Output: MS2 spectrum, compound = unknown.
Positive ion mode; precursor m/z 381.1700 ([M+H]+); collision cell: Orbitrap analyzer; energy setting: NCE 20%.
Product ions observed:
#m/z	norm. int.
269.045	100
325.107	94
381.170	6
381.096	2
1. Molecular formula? C23H24O5
2. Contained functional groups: phenol, benzene ring, prenyl
3. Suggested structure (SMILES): Oc1c(CC=C(C)C)c(O)c(CC=C(C)C)c2oc3c(O)cccc3c(=O)c12
4. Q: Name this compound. 8-Desoxygartanin
